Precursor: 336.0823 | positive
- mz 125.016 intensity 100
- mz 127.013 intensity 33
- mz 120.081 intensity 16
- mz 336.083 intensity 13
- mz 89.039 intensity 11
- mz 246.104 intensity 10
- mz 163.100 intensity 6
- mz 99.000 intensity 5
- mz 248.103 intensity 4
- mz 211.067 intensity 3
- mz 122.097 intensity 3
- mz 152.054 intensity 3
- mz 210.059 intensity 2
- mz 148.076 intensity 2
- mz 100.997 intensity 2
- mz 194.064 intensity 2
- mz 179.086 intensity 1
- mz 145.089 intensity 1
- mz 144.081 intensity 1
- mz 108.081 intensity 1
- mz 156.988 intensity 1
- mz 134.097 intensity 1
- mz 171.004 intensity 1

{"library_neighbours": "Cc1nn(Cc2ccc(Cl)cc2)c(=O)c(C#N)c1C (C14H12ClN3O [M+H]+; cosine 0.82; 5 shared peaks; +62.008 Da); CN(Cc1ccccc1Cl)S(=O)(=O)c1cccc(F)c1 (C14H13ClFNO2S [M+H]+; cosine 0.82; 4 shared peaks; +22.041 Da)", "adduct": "[M+H]+", "formula": "C17H18ClNO2S", "rdbe": "9", "groups": "amide; benzene ring; aryl chloride", "smiles": "c1(C)cccc(C)c1NC(=O)CS(=O)Cc1cccc(Cl)c1", "instrument": "Bruker timsTOF Pro 2", "collision_energy": "stepped 20/40/60 eV", "ccs": "171.8"}
